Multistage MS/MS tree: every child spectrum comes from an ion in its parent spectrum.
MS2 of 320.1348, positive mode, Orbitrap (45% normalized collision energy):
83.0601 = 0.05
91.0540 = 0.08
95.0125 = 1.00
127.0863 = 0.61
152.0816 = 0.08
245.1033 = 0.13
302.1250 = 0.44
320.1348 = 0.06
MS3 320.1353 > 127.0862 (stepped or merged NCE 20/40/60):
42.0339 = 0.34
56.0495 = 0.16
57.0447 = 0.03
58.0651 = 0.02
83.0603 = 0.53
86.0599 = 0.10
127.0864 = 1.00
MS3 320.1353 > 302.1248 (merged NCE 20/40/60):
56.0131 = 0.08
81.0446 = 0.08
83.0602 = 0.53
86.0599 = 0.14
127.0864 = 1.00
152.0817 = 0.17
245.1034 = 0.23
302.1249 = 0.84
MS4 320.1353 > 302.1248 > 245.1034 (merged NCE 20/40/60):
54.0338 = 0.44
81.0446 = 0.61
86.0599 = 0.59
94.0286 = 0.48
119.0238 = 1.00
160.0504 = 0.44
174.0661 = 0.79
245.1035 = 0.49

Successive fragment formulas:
C14H18N5O4+ -(H2O)-> C14H16N5O3+
Name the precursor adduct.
[M+H]+
Empirical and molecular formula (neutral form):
C14H17N5O4
Give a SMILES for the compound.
COc1nc(CNC(=O)c2ccoc2)nc(N2CCOCC2)n1
